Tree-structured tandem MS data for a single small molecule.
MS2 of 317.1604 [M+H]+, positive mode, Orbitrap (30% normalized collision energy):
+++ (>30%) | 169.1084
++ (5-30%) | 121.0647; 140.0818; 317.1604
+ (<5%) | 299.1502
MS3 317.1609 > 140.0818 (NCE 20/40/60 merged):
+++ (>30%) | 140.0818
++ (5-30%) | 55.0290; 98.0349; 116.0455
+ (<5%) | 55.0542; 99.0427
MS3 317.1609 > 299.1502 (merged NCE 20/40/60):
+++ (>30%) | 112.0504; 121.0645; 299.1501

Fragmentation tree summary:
C16H21N4O3+ -(C10H11NO2)-> C6H10N3O+
C16H21N4O3+ -(H2O)-> C16H19N4O2+
- what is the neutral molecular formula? C16H20N4O3
- Propose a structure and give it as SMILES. Cc1ccc(CC(=O)N2CCCC(c3n[nH]c(=O)[nH]3)C2)cc1O
